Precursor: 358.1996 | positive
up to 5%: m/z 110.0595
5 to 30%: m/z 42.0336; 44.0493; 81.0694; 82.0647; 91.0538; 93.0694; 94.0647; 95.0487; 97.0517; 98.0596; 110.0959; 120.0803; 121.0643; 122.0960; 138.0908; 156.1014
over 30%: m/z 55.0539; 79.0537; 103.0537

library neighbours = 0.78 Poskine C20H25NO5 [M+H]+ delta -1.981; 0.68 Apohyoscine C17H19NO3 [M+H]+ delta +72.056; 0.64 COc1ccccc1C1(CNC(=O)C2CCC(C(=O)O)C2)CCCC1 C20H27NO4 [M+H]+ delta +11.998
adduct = [M]+
formula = C21H28NO4+
diagnostic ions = 91.0538 = benzyl/tropylium
class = Organic acids and derivatives > Hydroxy acids and derivatives > Beta hydroxy acids and derivatives
name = cimetropium
smiles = C[N+]1(CC2CC2)C2CC(OC(=O)C(CO)c3ccccc3)CC1C1OC12
instrument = Orbitrap ID-X
collision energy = 60% (normalized)
